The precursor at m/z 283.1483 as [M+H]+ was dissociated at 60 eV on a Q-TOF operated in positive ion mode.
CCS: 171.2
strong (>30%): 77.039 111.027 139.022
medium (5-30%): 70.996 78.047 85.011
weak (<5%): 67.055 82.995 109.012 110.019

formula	C14H22N2O2S
groups	amide, alcohol, tertiary amine, piperazine, thiophene
name	1-[4-(2,5-dimethylthiophene-3-carbonyl)piperazin-1-yl]propan-2-ol
smiles	Cc1cc(C(=O)N2CCN(CC(C)O)CC2)c(C)s1
